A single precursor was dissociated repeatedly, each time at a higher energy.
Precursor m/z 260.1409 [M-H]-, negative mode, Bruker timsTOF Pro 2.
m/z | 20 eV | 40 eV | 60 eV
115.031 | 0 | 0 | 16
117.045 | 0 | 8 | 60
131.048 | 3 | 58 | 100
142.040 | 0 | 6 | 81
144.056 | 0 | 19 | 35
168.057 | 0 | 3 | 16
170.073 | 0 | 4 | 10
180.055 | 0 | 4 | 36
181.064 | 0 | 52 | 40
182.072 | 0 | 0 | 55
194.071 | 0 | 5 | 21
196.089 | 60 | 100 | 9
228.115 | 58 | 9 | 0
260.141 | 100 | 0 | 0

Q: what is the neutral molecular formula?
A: C14H19N3O2
Q: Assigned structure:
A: COCC1CC(OC)CN1c1nc2ccccc2[nH]1
Q: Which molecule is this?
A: 2-[(2S,4R)-4-methoxy-2-(methoxymethyl)pyrrolidin-1-yl]-1H-1,3-benzodiazole
